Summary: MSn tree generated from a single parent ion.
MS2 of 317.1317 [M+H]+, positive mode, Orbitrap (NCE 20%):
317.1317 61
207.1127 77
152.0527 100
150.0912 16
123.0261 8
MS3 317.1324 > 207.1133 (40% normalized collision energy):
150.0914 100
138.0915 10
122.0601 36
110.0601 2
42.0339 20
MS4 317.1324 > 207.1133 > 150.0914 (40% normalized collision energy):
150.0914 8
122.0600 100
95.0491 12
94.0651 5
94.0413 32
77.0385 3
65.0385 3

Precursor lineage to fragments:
C17H21N2O2S+ -(C6H6S)-> C11H15N2O2+ -(C2H3NO)-> C9H12NO+
FORMULA	C17H20N2O2S
SMILES	c12sccc1CN(CC(=O)Nc1ccc(OCC)cc1)CC2
NAME	N-(4-ethoxyphenyl)-2-{4H,5H,6H,7H-thieno[3,2-c]pyridin-5-yl}acetamide
